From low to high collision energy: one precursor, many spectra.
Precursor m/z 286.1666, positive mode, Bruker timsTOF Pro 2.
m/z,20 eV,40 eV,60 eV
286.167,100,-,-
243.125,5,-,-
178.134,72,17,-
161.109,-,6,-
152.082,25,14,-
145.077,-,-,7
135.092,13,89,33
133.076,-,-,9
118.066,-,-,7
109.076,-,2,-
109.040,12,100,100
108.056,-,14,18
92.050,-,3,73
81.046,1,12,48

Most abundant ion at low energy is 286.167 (C15H20N5O+); at high energy it is 109.040 (C5H5N2O+).
Adduct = [M+H]+
Fragments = 178.134 C10H16N3+, 152.082 C7H10N3O+, 135.092 C8H11N2+, 109.040 C5H5N2O+, 108.056 C5H6N3+, 92.050 C6H6N+, 81.046 C4H5N2+
Formula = C15H19N5O
Name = 1-(2-methyl-1H-imidazole-4-carbonyl)-4-(4-methylpyridin-2-yl)piperazine
Smiles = N1(c2cc(C)ccn2)CCN(C(=O)c2c[nH]c(C)n2)CC1
